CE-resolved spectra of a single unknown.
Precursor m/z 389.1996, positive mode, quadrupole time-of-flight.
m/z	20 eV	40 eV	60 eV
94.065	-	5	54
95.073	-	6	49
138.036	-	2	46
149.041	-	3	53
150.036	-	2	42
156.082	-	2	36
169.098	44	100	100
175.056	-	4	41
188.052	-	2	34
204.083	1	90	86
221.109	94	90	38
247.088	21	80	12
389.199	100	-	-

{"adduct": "[M+H]+", "formula": "C20H25FN4O3", "smiles": "CN1CCC(CNC(=O)N2CCC(c3noc4cc(F)ccc34)CC2)CC1=O"}
